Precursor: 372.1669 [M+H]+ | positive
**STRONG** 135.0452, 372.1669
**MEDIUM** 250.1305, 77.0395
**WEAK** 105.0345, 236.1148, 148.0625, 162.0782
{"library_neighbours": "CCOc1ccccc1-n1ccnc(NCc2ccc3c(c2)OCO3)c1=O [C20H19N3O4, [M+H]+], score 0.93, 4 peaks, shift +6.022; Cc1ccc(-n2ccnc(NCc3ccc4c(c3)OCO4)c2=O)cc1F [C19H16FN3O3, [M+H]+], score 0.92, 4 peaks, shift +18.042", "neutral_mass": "371.1594", "formula": "C18H21N5O4", "fragments": "250.1305 C11H16N5O2+; 236.1148 C10H14N5O2+; 135.0452 C8H7O2+; 105.0345 C7H5O+; 77.0395 C6H5+", "smiles": "CCN(Cc1ccc2c(c1)OCO2)c1ncnc2c1ncn2C(CO)CO", "instrument": "Bruker timsTOF Pro 2", "collision_energy": "stepped 20/40/60 eV", "ccs": "188.7"}
